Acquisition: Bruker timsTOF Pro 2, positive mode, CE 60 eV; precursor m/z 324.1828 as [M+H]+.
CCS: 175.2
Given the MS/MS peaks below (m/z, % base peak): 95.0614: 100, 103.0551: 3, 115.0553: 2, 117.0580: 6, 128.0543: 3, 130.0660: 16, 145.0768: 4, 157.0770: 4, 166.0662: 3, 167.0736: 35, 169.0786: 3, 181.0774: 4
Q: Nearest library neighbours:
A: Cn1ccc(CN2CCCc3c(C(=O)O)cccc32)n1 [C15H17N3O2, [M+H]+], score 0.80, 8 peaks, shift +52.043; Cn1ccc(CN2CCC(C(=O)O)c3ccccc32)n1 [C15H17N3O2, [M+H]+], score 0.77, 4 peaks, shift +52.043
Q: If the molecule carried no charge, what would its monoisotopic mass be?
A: 323.1746
Q: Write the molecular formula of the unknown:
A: C18H21N5O
Q: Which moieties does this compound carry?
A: secondary amine, benzene ring, pyrazole
Q: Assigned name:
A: (2S,3S)-N-[(1-methyl-1H-pyrazol-3-yl)methyl]-2-(1-phenyl-1H-pyrazol-5-yl)oxolan-3-amine
Q: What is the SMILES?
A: Cn1ccc(CNC2CCOC2c2ccnn2-c2ccccc2)n1
